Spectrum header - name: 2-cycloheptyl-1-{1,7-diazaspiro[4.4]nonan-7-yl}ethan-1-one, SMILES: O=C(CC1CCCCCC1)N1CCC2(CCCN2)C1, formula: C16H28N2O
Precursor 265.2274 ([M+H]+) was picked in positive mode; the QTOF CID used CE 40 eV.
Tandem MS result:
69.0702,15 (C5H9+)
82.0655,5 (C5H8N+)
97.1015,2 (C7H13+)
98.0967,9 (C6H12N+)
99.0925,5 (C5H11N2+)
110.0969,100 (C7H12N+)
111.1169,3 (C8H15+)
127.1232,16 (C7H15N2+)
CCS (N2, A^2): 170.2
